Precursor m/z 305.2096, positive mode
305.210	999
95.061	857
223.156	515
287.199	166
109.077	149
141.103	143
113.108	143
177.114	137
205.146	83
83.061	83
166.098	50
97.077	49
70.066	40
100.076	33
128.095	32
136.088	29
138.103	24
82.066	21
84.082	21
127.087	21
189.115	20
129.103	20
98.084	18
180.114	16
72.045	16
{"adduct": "[M+H]+", "formula": "C15H24N6O", "neutral_losses": "H2O (water) to 287.199", "smiles": "n1ccn(C)c1CN1CCN(Cc2nccn2C)CC(O)C1", "instrument": "Bruker timsTOF Pro 2", "collision_energy": "stepped 20/40/60 eV"}
